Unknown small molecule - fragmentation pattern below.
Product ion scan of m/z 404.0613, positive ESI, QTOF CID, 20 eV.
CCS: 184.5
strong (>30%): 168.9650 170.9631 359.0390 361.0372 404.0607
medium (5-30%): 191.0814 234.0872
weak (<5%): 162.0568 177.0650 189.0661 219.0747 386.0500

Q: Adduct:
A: [M+H]+
Q: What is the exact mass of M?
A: 403.0532
Q: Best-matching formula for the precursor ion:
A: C18H19BrN3O3+
Q: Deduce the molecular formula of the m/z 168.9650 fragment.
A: C7H6Br+
Q: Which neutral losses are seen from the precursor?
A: CH3NO (formamide (or NH3 + CO)) to 359.0390
Q: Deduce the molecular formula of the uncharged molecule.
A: C18H18BrN3O3
Q: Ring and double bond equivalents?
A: 11
Q: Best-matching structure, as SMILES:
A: NC(=O)CN(CCn1c(=O)oc2ccccc21)Cc1ccc(Br)cc1
